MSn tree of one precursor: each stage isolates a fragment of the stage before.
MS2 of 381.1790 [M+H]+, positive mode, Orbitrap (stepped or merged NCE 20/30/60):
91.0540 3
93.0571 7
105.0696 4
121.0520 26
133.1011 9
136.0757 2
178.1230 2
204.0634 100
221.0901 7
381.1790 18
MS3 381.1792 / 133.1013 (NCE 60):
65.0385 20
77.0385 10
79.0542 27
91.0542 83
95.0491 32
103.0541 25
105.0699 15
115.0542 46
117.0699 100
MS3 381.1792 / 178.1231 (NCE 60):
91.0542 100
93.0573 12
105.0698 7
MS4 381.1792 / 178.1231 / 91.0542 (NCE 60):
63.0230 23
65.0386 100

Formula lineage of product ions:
C20H24F3N2O2+, minus C10H11F3N2O2 gives C10H13+
C20H24F3N2O2+, minus C9H8F3NO gives C11H16NO+, minus C4H9NO gives C7H7+
Molecular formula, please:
C20H23F3N2O2
Output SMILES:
CC(C)c1ccc(CC(=O)NC(C)c2ccc(OCC(F)(F)F)cn2)cc1
